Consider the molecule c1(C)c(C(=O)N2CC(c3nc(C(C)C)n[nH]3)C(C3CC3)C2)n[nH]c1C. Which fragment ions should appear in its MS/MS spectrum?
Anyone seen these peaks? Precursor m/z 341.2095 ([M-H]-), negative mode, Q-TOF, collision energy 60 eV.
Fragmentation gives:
95.061,0.02 C5H7N2-
120.059,0.03 C6H6N3-
133.065,0.03
136.086,0.02
149.097,0.10
160.087,0.25 C9H10N3-
174.103,0.20 C10H12N3-
176.120,1.00 C10H14N3-
190.139,0.04
204.139,0.03
217.144,0.02 C12H17N4-
219.162,0.31 C12H19N4-
Collision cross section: 200.1
